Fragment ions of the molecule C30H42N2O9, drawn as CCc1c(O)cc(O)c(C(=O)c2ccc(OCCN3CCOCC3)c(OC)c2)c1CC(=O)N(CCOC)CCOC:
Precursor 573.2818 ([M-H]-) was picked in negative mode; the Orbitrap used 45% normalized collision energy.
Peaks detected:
267.066  21, 278.139  27, 299.091  22, 304.118  17, 311.055  50, 326.078  31, 336.144  100, 396.181  18, 428.170  28, 440.170  93, 444.165  40, 573.280  45
